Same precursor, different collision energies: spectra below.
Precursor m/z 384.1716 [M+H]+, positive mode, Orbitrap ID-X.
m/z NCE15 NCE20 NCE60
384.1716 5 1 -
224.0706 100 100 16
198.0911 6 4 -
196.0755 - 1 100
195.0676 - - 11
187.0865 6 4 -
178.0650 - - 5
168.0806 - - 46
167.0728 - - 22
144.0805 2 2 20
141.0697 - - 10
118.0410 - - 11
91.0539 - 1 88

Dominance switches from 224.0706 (C14H10NO2+) to 196.0755 (C13H10NO+) across the collision energy range.
1. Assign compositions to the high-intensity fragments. 224.0706 C14H10NO2+, 196.0755 C13H10NO+, 195.0676 C13H9NO+, 168.0806 C12H10N+, 167.0728 C12H9N+, 144.0805 C10H10N+, 91.0539 C7H7+
2. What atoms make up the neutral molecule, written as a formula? C24H21N3O2
3. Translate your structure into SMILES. O=C(NCCc1c[nH]c2ccccc12)c1cc2occc2n1Cc1ccccc1
